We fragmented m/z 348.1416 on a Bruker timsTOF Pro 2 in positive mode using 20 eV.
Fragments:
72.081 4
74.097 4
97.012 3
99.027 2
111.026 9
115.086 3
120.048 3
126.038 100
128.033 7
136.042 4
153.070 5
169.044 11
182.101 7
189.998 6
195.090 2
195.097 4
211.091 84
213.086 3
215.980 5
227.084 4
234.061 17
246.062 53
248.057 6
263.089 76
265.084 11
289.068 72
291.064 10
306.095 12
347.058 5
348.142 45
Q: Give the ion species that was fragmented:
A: [M+H]+
Q: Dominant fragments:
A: 263.089 C10H19N2O2S2+; 211.091 C10H15N2OS+; 126.038 C6H8NS+
Q: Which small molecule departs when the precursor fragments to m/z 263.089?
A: C4H7NO
Q: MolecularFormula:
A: C14H25N3O3S2
Q: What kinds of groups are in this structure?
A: sulfonamide; urea; thiophene
Q: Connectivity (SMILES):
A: CCN(CC)S(=O)(=O)c1ccc(CCNC(=O)NC(C)C)s1
